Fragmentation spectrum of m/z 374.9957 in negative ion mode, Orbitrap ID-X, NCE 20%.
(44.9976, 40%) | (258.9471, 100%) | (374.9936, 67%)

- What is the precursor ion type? [M-H]-
- Molecular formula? C11H13IN4O3
- Deduced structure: Nc1ncnc2c1c(I)cn2C1CC(O)C(CO)O1
